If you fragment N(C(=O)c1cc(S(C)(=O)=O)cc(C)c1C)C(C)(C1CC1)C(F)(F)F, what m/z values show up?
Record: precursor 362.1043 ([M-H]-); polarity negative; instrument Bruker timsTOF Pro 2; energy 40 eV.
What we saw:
strong (>30%): 68.9967 78.9866 183.0487 292.1016
medium (5-30%): 63.9630 198.0932 222.0351 225.0588 262.0537 362.1022
weak (<5%): 108.0459 207.0096 208.0430 223.0992 262.0613 322.0900
Collision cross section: 181.7
